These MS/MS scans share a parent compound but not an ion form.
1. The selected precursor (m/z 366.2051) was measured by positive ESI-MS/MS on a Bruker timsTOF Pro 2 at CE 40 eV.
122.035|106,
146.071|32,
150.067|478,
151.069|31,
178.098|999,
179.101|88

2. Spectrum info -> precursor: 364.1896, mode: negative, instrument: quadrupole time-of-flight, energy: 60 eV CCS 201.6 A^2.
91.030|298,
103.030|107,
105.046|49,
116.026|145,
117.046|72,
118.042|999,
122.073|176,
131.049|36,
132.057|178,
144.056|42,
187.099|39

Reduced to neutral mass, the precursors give 365.1978 from 366.2051 as [M+H]+; 365.1969 from 364.1896 as [M-H]-.
formula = C19H23N7O
fragments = from the [M+H]+ precursor, 178.098 C9H12N3O+; 150.067 C7H8N3O+; 146.071 C8H8N3+
smiles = CCn1nc(NC(=O)N2CCN(c3ccc(C#N)cn3)CC2)cc1C1CC1
